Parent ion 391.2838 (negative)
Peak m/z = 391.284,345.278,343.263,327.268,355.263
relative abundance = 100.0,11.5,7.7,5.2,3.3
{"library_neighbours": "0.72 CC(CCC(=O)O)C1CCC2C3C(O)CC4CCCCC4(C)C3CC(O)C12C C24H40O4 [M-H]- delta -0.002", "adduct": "[M-H]-", "candidate_formulas": "C19H41ClN4O2 (-1.9 ppm), C24H40O4 (-4.0 ppm), C15H37ClN10 (+5.0 ppm); 10 CHNOPSFCl formulas within 5 ppm", "formula": "C24H40O4", "rdbe": "5", "np_class": "Terpenoids > Steroids", "smiles": "CC(CCC(=O)O)C1CCC2C3CCC4CC(O)CCC4(C)C3CC(O)C12C", "name": "Deoxycholic acid", "main_family": "Hominidae", "instrument": "Orbitrap ID-X", "collision_energy": "NCE 20/60 merged"}
